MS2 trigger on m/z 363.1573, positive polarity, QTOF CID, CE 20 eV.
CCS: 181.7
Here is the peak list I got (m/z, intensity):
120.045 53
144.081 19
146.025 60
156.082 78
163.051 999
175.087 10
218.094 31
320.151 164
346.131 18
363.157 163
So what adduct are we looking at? [M+H]+
What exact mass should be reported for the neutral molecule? 362.1491
Fragment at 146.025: C8H4NO2+
What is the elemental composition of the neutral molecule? C19H18N6O2
What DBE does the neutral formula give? 14
Q: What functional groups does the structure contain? amide, urea, benzene ring
Which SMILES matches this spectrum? NC(=O)Nc1cccc(C(=O)N2CC(n3cc(-c4ccccc4)nn3)C2)c1
Identity: {3-[3-(4-phenyl-1H-1,2,3-triazol-1-yl)azetidine-1-carbonyl]phenyl}urea
